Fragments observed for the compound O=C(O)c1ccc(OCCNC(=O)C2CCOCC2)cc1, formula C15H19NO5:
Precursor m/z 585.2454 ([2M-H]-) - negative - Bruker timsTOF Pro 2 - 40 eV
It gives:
strong (>30%): 292.1212 137.0246
medium (5-30%): 93.0353
weak (<5%): 248.1294
